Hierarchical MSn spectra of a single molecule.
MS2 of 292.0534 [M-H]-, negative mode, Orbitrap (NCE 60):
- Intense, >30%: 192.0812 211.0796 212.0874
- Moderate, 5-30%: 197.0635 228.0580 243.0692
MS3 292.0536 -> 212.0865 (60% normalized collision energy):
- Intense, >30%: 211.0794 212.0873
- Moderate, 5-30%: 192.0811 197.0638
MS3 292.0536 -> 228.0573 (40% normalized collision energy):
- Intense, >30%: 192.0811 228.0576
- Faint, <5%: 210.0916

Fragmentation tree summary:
C15H12ClFNO2- -(CHClO2)-> C14H11FN-
C15H12ClFNO2- -(CHFO2)-> C14H11ClN-
FORMULA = C15H13ClFNO2
CLASS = Toluenes
SMILES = Cc1ccc(Nc2c(F)cccc2Cl)c(CC(=O)O)c1
NAME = Lumiracoxib
